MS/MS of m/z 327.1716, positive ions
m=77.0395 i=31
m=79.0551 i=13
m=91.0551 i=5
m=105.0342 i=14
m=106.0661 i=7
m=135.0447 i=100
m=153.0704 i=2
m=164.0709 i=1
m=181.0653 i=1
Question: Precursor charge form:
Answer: [M+H]+
Question: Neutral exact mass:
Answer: 326.1630
Question: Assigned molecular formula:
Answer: C19H22N2O3
Question: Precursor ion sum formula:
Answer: C19H23N2O3+
Question: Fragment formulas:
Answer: 135.0447 C8H7O2+, 106.0661 C7H8N+, 105.0342 C7H5O+, 79.0551 C6H7+, 77.0395 C6H5+
Question: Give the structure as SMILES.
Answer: CC(C(=O)N(C)Cc1ccc2c(c1)OCO2)C(N)c1ccccc1
Question: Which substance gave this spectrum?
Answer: 3-amino-N-[(1,3-dioxaindan-5-yl)methyl]-N,2-dimethyl-3-phenylpropanamide
Question: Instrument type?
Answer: Bruker timsTOF Pro 2
Question: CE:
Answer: 60 eV
Question: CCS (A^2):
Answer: 175.6
